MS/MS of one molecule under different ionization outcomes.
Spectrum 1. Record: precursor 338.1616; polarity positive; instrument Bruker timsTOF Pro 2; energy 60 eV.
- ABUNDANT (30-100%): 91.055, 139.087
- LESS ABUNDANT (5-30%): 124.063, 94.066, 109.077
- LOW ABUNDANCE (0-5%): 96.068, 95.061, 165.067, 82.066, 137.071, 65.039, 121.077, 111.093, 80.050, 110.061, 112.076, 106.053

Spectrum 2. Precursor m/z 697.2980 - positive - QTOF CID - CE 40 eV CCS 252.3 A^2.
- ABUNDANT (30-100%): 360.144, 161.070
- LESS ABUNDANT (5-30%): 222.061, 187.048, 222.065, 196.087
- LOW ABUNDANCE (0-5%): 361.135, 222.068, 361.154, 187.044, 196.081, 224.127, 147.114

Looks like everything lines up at 337.1543 from 338.1616 as [M+H]+; 337.1544 from 697.2980 as [2M+Na]+ neutral.
{"formula": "C18H19N5O2", "fragments": "from the [M+H]+ precursor, 139.087 C7H11N2O+; 109.077 C6H9N2+; 96.068 C5H8N2+; 94.066 C6H8N+; 91.055 C7H7+", "name": "3-(1-benzyl-1H-pyrazol-3-yl)-1-(1,4-dimethyl-2-oxo-1,2-dihydropyridin-3-yl)urea", "smiles": "Cc1ccn(C)c(=O)c1NC(=O)Nc1ccn(Cc2ccccc2)n1"}
